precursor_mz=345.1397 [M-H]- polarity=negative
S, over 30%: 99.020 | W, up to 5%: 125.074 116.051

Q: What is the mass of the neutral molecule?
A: 346.1463
Q: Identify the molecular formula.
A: C17H22N4O2S
Q: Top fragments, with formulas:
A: 116.051 C8H6N-, 99.020 C3H3N2O2-
Q: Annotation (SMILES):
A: CSC1CCN(C(=O)C(Cc2c[nH]c3ccccc23)NC(N)=O)C1
Q: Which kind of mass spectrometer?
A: Bruker timsTOF Pro 2
Q: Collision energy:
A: 40 eV
Q: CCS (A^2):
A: 177.7
